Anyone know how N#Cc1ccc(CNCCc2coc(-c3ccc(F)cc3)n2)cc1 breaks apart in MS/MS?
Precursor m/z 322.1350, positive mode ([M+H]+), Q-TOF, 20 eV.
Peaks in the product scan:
-----
  116.050	8
  145.076	23
  178.067	100
  206.086	3
  322.136	5
-----
CCS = 179.1
